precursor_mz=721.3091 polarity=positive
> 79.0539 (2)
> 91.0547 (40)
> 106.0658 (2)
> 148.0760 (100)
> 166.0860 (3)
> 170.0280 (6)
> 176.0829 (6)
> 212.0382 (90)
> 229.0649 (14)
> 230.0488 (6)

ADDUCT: [2M+H]+
FORMULA: C19H24N2O3S
FRAGMENTS: 212.0382 C9H10NO3S+, 170.0280 C7H8NO2S+, 148.0760 C9H10NO+, 91.0547 C7H7+
DIAGNOSTIC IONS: 91.0547 = benzyl/tropylium
SMILES: CC(=O)Nc1cc(S(=O)(=O)NC(C)CCc2ccccc2)ccc1C
NAME: N-{2-methyl-5-[(4-phenylbutan-2-yl)sulfamoyl]phenyl}acetamide
INSTRUMENT: Bruker timsTOF Pro 2
COLLISION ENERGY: 60 eV
CCS: 243.3
